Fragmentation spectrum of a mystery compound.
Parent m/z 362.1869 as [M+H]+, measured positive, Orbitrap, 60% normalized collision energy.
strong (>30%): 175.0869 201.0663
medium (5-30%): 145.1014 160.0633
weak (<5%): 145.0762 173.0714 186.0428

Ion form [M+H]+; neutral M computed as 362.1869 - 1.0073 = 361.1796.
5 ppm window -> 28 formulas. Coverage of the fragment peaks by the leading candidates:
C9H22F3N9O3 -0.4 ppm, 88%
C19H24FN3O3 -1.5 ppm, 100%
C22H23N3O2 +1.7 ppm, 100%
Candidate C22H23N3O2 preferred (+1.7 ppm, RDBE 13); candidates such as C19H24FN3O3 achieve the same coverage only with more heteroatom kinds.
MS2 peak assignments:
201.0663 C11H9N2O2+, loss of C11H15N
186.0428 C10H6N2O2+, loss of C12H18N
175.0869 C10H11N2O+, loss of C12H13NO
160.0633 C9H8N2O+, loss of C13H16NO
145.1014 C11H13+, loss of C11H11N3O2
These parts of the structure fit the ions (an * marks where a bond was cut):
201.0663 *C(=O)Nc1ccc2ccc(=O)n(C)c2c1
186.0428 *C(=O)Nc1ccc2ccc(=O)n(*)c2c1
175.0869 *Nc1ccc2ccc(=O)n(C)c2c1
160.0633 *Nc1ccc2ccc(=O)n(*)c2c1
Spectrum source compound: Cn1c(=O)ccc2ccc(NC(=O)NC3(C)CCCc4ccccc43)cc21, C22H23N3O2.
